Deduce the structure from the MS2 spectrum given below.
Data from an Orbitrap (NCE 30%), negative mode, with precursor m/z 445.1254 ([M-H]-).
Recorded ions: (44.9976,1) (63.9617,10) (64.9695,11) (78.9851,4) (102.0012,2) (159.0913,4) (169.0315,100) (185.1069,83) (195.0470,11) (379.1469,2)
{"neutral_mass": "446.1334", "precursor_ion": "C22H25N2O4S2-", "formula": "C22H26N2O4S2", "rdbe": "11", "groups": "secondary amine, benzene ring, indole", "smiles": "S1(=O)(=O)CC(NCCc2c[nH]c3ccccc23)C(S(=O)(=O)c2ccc(CC)cc2)C1"}
